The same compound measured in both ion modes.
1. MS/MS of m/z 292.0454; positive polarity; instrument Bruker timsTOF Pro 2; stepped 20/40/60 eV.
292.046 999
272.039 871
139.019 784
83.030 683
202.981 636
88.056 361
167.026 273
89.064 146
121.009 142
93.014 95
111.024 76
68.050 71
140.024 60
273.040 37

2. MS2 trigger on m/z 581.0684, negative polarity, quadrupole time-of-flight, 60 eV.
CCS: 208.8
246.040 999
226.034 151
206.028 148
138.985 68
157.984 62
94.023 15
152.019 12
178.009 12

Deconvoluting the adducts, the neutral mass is 291.0381 from 292.0454 as [M+H]+, 291.0378 from 581.0684 as [2M-H]-.
Formula	C11H11F2NO4S
Fragments	from the [2M-H]- precursor, 246.040 C10H10F2NO2S-; 226.034 C10H9FNO2S-; 206.028 C10H8NO2S-; 157.984 C6H3FO2S-; 138.985 C6H3O2S-
Smiles	O=C(O)c1ccc(S(=O)(=O)N2CCC(F)C2)cc1F
